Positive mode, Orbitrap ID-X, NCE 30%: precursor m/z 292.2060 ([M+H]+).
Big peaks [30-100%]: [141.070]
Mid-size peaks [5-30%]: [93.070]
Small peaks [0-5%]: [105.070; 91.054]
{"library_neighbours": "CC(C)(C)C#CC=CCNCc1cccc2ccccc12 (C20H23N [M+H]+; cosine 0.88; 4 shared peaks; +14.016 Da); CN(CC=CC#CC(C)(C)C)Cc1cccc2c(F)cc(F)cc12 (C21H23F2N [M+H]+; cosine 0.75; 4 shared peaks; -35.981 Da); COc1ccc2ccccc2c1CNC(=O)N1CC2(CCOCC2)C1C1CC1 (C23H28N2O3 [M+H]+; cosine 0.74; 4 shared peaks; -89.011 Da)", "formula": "C21H25N", "fragments": "141.070 C11H9+, 93.070 C7H9+", "name": "terbinafine", "smiles": "CN(CC=CC#CC(C)(C)C)Cc1cccc2ccccc12"}
